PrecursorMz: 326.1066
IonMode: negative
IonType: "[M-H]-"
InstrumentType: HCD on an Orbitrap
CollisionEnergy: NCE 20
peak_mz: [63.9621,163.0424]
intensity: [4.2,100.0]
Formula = C15H21NO5S
Groups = carboxylic acid; sulfonamide; benzene ring
Smiles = Cc1cccc(C(NS(=O)(=O)CC2CCCCO2)C(=O)O)c1
